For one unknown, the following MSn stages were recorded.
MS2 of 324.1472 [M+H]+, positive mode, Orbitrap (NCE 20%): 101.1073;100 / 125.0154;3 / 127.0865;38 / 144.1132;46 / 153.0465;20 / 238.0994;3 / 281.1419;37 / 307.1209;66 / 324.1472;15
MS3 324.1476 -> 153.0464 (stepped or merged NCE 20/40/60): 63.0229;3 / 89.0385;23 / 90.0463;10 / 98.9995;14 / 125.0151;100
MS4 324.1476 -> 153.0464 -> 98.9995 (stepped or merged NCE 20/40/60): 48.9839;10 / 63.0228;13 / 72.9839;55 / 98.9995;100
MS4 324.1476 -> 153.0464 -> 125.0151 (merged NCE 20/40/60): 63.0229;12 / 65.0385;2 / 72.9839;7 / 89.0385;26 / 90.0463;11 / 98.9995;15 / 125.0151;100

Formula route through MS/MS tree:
C16H23ClN3O2+ -(C7H13N3O2)-> C9H10Cl+ -(C4H6)-> C5H4Cl+
C16H23ClN3O2+ -(C7H13N3O2)-> C9H10Cl+ -(C2H4)-> C7H6Cl+
Formula	C16H22ClN3O2
Smiles	CC(Cc1cccc(Cl)c1)C(=O)N1CCCN(C(N)=O)CC1
